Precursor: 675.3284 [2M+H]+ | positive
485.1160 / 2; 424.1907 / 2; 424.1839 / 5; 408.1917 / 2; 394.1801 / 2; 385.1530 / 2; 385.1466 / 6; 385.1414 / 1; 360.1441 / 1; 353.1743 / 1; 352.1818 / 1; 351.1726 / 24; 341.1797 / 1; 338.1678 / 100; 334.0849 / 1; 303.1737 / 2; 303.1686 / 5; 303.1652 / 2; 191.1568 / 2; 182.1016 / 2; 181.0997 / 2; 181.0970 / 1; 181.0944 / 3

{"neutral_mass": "337.1602", "formula": "C17H21F2N3O2", "fragments": "338.1678 C17H22F2N3O2+", "smiles": "CN1CC2C(CCCN2C(=O)NC(c2ccccc2)C(F)F)C1=O", "instrument": "Bruker timsTOF Pro 2", "collision_energy": "20 eV", "ccs": "252.8"}
